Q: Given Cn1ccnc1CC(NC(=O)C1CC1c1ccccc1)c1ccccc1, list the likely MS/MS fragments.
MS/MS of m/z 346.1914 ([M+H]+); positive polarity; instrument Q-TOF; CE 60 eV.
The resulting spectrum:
[185.108 100]
[127.055 99]
[115.055 48]
[97.076 46]
[117.070 45]
[91.055 28]
[169.076 21]
[183.092 20]
[106.065 18]
[103.055 13]
[144.081 12]
[170.083 11]
[83.061 11]
[130.066 7]
[145.065 7]
[77.039 6]
[81.045 6]
